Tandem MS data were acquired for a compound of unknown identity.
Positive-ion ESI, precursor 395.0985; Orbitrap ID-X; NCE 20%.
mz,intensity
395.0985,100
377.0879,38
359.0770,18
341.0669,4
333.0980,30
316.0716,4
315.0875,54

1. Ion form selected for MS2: [M+H]+
2. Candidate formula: C19H14N4O6
3. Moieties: carboxylic acid, aniline nitrogen, benzene ring, pyrimidine
4. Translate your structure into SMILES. O=C(O)c1cc(Nc2ccccc2C(=O)O)nc(Nc2ccccc2C(=O)O)n1
